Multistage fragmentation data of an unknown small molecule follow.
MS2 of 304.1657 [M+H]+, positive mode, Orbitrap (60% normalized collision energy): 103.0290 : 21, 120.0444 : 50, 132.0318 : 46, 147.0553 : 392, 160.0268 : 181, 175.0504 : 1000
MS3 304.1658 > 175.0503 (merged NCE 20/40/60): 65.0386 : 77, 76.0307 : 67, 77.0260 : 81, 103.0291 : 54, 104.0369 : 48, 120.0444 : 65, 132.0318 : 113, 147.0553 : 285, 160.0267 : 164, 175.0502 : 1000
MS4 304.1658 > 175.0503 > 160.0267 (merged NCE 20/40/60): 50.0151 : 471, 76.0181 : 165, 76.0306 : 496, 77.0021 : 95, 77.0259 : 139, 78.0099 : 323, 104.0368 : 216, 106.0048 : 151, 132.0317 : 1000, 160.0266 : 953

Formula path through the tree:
C16H22N3O3+ -(C7H15NO)-> C9H7N2O2+ -(CH3)-> C8H4N2O2+
Q: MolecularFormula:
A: C16H21N3O3
Q: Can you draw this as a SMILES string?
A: COc1ccc2c(C(=O)N3CCCC(C)(OC)C3)cnn2c1
